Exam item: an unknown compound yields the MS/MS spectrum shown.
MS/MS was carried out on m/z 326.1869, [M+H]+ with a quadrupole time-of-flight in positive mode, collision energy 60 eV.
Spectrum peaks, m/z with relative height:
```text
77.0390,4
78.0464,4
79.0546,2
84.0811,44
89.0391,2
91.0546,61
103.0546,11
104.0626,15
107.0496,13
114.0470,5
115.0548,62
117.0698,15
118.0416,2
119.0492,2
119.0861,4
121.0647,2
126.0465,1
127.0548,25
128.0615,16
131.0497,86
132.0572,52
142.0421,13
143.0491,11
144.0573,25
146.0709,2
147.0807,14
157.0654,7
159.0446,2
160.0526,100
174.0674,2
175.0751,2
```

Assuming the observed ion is [M+H]+, M is 326.1869 - 1.0073 = 325.1796 Da.
Searched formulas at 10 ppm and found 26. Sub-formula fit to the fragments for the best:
C16H24FN3O3 -1.7 ppm, 91%
C19H23N3O2 +1.8 ppm, 92%
C17H28NO3P -3.3 ppm, 86%
C16H27N3O2S -8.5 ppm, 84%
On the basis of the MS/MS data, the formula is C19H23N3O2 (+1.8 ppm; 10 rings and double bonds).
Diagnostic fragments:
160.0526 C8H6N3O+, loss of C11H18O
144.0573 C8H6N3+, loss of C11H18O2
132.0572 C7H6N3+, loss of C12H18O2
131.0497 C9H7O+, loss of C10H17N3O
115.0548 C9H7+, loss of C10H17N3O2
91.0546 C7H7+, loss of C12H17N3O2; benzyl/tropylium
84.0811 C5H10N+, loss of C14H14N2O2; tetrahydropyridinium (piperidine type)
Structural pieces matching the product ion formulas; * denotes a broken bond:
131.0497 *Oc1ccccc1C1CC1*
115.0548 *c1ccccc1C1CC1*
84.0811 *C1CCCN(*)C1
The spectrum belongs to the C19H23N3O2 compound C1C(C(=O)N2CCCC(n3cccn3)C2)C1c1ccccc1OC.
